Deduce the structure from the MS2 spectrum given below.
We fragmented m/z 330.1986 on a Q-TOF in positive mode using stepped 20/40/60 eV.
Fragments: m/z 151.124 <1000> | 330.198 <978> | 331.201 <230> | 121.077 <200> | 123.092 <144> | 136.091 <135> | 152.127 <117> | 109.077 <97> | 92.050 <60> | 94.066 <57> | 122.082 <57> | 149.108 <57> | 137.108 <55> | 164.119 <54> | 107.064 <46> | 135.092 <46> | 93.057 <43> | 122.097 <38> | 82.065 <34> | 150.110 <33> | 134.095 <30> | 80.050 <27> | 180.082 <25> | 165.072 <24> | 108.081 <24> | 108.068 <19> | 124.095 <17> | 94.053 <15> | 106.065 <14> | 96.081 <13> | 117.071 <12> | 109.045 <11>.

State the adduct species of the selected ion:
[M+H]+
Q: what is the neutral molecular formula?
C19H24FN3O
Q: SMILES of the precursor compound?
C1(NCc2ccc(N(C)CC)nc2)CCCOc2c(F)cccc21
